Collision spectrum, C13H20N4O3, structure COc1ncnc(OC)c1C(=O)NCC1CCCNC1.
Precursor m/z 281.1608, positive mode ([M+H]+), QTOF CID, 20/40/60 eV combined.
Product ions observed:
112.1124; 3
114.1284; 7
129.1397; 4
143.1552; 100
153.0306; 2 = C6H5N2O3+
167.0462; 22 = C7H7N2O3+
281.1609; 95 = C13H21N4O3+
CCS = 168.4
